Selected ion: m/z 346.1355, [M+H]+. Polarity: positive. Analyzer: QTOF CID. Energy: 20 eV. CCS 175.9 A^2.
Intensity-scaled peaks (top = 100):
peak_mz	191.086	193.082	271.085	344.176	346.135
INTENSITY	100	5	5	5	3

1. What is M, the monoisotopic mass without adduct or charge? 345.1278
2. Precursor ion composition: C15H25ClN3O2S+
3. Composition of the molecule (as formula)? C15H24ClN3O2S
4. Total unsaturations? 5
5. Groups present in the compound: tertiary amine; sulfonamide; benzene ring; aryl chloride
6. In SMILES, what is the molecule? CCN1CCCN(S(=O)(=O)N(C)Cc2ccc(Cl)cc2)CC1
